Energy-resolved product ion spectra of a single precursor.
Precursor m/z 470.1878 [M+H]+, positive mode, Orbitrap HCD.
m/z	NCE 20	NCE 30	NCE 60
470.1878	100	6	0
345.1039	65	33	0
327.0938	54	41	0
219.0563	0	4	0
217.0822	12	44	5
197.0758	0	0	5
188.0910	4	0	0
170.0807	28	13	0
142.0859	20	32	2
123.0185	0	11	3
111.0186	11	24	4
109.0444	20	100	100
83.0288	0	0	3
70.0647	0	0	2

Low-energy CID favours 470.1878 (C25H26F2N3O4+), whereas high-energy CID favours 109.0444 (C7H6F+).
Question: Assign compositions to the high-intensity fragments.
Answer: 327.0938 C18H13F2N2O2+; 170.0807 C8H12NO3+; 142.0859 C7H12NO2+; 109.0444 C7H6F+
Question: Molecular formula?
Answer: C25H25F2N3O4
Question: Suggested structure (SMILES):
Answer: c1cc(F)cc(Cn2cc(C(=O)N3CCC(C(=O)OC)CC3)c(OCc3cccc(F)c3)n2)c1
